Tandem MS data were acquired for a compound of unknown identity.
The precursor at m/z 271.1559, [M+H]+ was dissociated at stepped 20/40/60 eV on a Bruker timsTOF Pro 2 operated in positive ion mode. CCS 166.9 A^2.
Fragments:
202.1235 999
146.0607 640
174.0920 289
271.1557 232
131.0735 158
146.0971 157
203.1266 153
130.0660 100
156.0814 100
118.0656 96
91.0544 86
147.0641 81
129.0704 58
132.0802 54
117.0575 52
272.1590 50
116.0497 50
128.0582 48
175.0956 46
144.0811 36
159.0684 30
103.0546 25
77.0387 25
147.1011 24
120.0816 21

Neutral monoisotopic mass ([M+H]+): 271.1559 - 1.0073 = 270.1486 Da
Within 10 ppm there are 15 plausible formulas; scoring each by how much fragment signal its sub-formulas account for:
C7H20ClFN8 +1.0 ppm, 29%
C15H18N4O +2.1 ppm, 87%
C12H19FN4O2 -2.1 ppm, 53%
C10H18F4N4 +6.9 ppm, 46%
C8H15FN10 +7.8 ppm, 30%
Given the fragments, C15H18N4O is the most plausible formula (+2.1 ppm; RDBE 9).
Sub-formulas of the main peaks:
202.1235 C13H16NO+, loss of C2H3N3
174.0920 C11H12NO+, loss of C4H7N3
146.0971 C10H12N+, loss of C5H7N3O
146.0607 C9H8NO+, loss of C6H11N3
131.0735 C9H9N+, loss of C6H10N3O
Bond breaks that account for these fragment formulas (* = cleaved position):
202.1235 *CCC(=O)N1CCCc2cccc(C)c21
174.0920 *C(=O)N1CCCc2cccc(C)c21
146.0971 *N1CCCc2cccc(C)c21
131.0735 *c1cccc2c1N(*)CCC2
We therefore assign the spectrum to C1Cc2cccc(C)c2N(C(=O)CCn2cncn2)C1, a compound of formula C15H18N4O.
